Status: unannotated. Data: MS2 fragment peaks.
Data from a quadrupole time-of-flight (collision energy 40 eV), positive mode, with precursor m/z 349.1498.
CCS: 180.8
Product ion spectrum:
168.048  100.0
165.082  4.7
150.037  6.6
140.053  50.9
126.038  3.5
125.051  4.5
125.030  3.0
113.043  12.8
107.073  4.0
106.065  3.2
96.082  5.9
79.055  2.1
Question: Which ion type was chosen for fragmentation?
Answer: [M+H]+
Question: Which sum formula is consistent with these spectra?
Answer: C17H21FN4OS
Question: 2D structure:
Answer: CC(C)(C)c1ncsc1C(=O)NC1CCN(c2ncccc2F)C1
Question: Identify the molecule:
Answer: 4-tert-butyl-N-[1-(3-fluoropyridin-2-yl)pyrrolidin-3-yl]-1,3-thiazole-5-carboxamide
